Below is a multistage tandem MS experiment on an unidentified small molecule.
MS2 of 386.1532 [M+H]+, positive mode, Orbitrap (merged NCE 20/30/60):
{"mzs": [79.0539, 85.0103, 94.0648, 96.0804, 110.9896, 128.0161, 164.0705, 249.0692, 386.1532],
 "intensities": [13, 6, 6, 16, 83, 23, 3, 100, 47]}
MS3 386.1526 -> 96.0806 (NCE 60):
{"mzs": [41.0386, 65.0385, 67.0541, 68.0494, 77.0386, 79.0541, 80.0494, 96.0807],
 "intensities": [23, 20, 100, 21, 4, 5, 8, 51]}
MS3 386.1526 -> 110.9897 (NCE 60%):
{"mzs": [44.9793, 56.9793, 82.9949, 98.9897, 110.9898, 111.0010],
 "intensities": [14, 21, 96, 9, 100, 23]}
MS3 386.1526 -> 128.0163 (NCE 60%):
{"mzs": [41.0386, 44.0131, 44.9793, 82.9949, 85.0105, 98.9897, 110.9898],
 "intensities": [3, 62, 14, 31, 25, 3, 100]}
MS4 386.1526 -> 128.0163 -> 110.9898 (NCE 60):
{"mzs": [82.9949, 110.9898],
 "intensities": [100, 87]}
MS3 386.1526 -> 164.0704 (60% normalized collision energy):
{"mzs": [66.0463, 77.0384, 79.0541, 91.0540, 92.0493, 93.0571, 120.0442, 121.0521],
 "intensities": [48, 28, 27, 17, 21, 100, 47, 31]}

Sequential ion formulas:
C20H24N3O3S+ -(C14H14N2O3S)-> C6H10N+
C20H24N3O3S+ -(C15H21N3O2)-> C5H3OS+
C20H24N3O3S+ -(C15H18N2O2)-> C5H6NOS+ -(H3N)-> C5H3OS+
C20H24N3O3S+ -(C11H14N2OS)-> C9H10NO2+
{"formula": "C20H23N3O3S", "smiles": "c1cc(C)cc(NC(=O)N2CC3CC(NC(=O)c4cccs4)C2C3)c1OC"}
